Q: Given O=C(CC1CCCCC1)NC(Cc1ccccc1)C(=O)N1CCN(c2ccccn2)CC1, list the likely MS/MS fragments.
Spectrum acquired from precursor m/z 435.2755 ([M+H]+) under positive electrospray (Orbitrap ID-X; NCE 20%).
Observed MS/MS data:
120.0806:130[C8H10N+] 164.1181:999[C9H14N3+] 244.1696:75[C16H22NO+] 272.1647:92[C17H22NO2+] 308.1408:20[C18H18N3O2+] 435.2754:180[C26H35N4O2+]
